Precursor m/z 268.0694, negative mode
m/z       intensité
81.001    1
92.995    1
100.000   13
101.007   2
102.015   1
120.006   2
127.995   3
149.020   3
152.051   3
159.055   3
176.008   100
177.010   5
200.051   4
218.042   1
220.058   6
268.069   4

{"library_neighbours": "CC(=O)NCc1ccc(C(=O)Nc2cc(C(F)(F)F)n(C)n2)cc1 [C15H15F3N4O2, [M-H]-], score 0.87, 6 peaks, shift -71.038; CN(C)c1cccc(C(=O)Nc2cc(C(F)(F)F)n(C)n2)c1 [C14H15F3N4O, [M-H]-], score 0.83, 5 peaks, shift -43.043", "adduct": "[M-H]-", "formula": "C12H10F3N3O", "rdbe": "8", "smiles": "Cc1ccc(C(=O)Nc2cc(C(F)(F)F)n[nH]2)cc1", "instrument": "Bruker timsTOF Pro 2", "collision_energy": "40 eV", "ccs": "163.5"}
